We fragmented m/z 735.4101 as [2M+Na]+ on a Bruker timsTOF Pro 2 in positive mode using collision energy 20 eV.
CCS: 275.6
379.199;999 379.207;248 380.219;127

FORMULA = C21H28N2O3
PRECURSOR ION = C42H56N4NaO6+
